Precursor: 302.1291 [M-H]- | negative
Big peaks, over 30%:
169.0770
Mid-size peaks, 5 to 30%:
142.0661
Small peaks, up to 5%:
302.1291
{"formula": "C19H17N3O", "fragments": "169.0770 C11H9N2-, 142.0661 C10H8N-", "np_class": "Alkaloids; Anthranilic acid alkaloids", "groups": "lactam, aniline nitrogen, benzene ring, indole", "name": "Evodiamine", "smiles": "CN1c2ccccc2C(=O)N2CCc3c([nH]c4ccccc34)C21", "instrument": "Orbitrap ID-X", "collision_energy": "NCE 45%"}
